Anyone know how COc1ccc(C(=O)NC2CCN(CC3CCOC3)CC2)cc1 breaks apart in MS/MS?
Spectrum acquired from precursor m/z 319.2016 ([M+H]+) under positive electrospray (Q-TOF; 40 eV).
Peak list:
{mz: 77.0384, i: 5, ann: C6H5+; mz: 98.0967, i: 12, ann: C6H12N+; mz: 107.0496, i: 6, ann: C7H7O+; mz: 135.0446, i: 100, ann: C8H7O2+}
CCS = 180.7
